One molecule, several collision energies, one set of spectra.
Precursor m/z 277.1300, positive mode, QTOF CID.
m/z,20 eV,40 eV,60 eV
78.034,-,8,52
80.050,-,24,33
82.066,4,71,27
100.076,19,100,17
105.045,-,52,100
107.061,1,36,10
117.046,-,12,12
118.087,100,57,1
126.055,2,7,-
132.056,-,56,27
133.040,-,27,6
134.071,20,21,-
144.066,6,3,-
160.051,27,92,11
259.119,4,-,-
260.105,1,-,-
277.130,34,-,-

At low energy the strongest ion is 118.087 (C5H12NO2+), but at high energy 105.045 (C6H5N2+) outgrows it.
1. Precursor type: [M+H]+
2. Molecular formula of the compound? C13H16N4O3
3. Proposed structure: O=C(Nc1cnn2ccccc12)N1CC(O)CC1CO
